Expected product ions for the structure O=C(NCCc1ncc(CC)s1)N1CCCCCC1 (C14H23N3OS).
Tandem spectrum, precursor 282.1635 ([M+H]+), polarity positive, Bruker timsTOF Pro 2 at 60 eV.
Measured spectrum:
Large: m/z 112.022 [C5H6NS+] / 125.030 [C6H7NS+] / 127.046 [C6H9NS+] / 140.054 [C7H10NS+]
Medium: m/z 85.011 / 87.027 / 98.097 [C6H12N+] / 100.113 [C6H14N+]
Small: m/z 70.995 / 72.003 / 80.050 [C5H6N+] / 83.086 [C6H11+] / 97.011 [C5H5S+] / 124.023 [C6H6NS+] / 126.091 [C7H12NO+] / 183.059 [C8H11N2OS+]
Collision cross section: 168.9
